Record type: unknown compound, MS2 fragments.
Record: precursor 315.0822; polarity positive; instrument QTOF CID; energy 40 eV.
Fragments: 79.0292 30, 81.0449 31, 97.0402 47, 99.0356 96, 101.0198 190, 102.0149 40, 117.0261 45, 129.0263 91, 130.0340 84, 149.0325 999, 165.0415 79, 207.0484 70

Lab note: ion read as [M+H]+, so M = 315.0822 - 1.0073 = 314.0749 Da.
Mass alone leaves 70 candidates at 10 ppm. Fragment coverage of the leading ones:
C10H16F2N2O5S +0.4 ppm, 100%
C8H10F4N6O3 -0.4 ppm, 100%
C12H13F2N4O2P +1.6 ppm, 100%
C9H14F3N4O3P -2.0 ppm, 100%
C11H9F3N6O2 +3.2 ppm, 100%
Same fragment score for C11H9F3N6O2 and C8H10F4N6O3; reported formula C11H9F3N6O2 (error +3.2 ppm, RDBE 9).
Breaking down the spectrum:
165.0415 C6H5N4O2+, loss of C5H5F3N2
149.0325 C5H4F3N2+, loss of C6H6N4O2
129.0263 C5H3F2N2+, loss of C6H7FN4O2
117.0261 C4H3F2N2+, loss of C7H7FN4O2
102.0149 C4H2F2N+, loss of C7H8FN5O2
99.0356 C4H4FN2+, loss of C7H6F2N4O2
97.0402 C4H5N2O+, loss of C7H5F3N4O
The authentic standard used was 5-methyl-3-[(5-{[3-(trifluoromethyl)-1H-pyrazol-1-yl]methyl}-1,2,4-oxadiazol-3-yl)methyl]-1,2,4-oxadiazole, C11H9F3N6O2, SMILES Cc1nc(Cc2noc(Cn3ccc(C(F)(F)F)n3)n2)no1.
